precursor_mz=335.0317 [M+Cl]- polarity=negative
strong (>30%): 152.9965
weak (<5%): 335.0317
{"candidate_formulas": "C10H13N4O5P (-0.2 ppm), C11H13ClN4O4 (-0.8 ppm), C9H9FN6O5 (+1.5 ppm), C14H11F3O4 (+4.5 ppm); 29 CHNOPSFCl formulas within 5 ppm", "formula": "C11H13ClN4O4", "smiles": "CC1(O)C(O)C(CO)OC1n1cnc2c(Cl)ncnc21", "instrument": "Orbitrap ID-X", "collision_energy": "30% (normalized)"}
